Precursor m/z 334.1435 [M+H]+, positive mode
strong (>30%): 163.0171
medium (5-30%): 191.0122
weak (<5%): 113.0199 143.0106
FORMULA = C16H19F4NO2
FRAGMENTS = 163.0171 C7H3F4+
SMILES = c1(F)cc(C(=O)N2CCC(CO)(C(C)C)C2)cc(C(F)(F)F)c1
INSTRUMENT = Bruker timsTOF Pro 2
COLLISION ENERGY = 60 eV
CCS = 173.3
